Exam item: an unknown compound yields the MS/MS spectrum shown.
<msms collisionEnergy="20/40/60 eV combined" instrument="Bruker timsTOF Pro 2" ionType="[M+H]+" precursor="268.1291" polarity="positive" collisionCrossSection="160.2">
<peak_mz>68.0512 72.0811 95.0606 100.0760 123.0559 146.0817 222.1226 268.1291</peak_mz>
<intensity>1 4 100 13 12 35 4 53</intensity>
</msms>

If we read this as [M+H]+, the neutral should be 268.1291 - 1.0073 = 267.1218 Da.
Accurate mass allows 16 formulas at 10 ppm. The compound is C12H17N3O4 (-0.3 ppm, 6 rings plus double bonds).
Diagnostic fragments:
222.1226 C11H16N3O2+, loss of formic acid (or H2O + CO) (CH2O2)
146.0817 C6H12NO3+, loss of C6H6N2O
123.0559 C6H7N2O+, loss of C6H11NO3
100.0760 C5H10NO+, loss of C7H8N2O3; methylene-morpholinium
95.0606 C5H7N2+, loss of C7H11NO4
72.0811 C4H10N+, loss of C8H8N2O4
Proposed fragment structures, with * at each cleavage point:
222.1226 *C1CN(C(=O)Cc2cnn(C)c2)CC(C)O1
146.0817 *N1CC(C)OC(C(=O)O)C1
123.0559 *C(=O)Cc1cnn(C)c1
100.0760 *C1CN(*)CC(C)O1
Correct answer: CC1CN(C(=O)Cc2cnn(C)c2)CC(C(=O)O)O1 with formula C12H17N3O4
